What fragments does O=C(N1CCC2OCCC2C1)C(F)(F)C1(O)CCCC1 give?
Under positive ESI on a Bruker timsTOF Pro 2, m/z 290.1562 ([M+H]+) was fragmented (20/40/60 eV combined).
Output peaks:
S (> 30 %) at m/z 252.1404 / 125.0404 / 290.1570.
M (5–30 %) at m/z 77.0394 / 272.1464 / 97.0455 / 95.0298 / 127.0562 / 224.1458.
W (≤ 5 %) at m/z 110.0970 / 79.0551 / 128.1076 / 126.0921 / 117.0518 / 154.0671 / 83.0501.
